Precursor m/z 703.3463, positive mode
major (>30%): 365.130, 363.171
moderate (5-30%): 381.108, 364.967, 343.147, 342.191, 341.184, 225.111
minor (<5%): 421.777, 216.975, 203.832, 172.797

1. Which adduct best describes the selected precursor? [2M+Na]+
2. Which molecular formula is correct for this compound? C20H24N2O3
3. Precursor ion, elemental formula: C40H48N4NaO6+
4. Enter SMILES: Cc1ccccc1C1CCN(C(=O)c2coc(C3CCOCC3)n2)C1
5. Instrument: Bruker timsTOF Pro 2
6. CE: stepped 20/40/60 eV
7. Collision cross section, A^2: 264.0
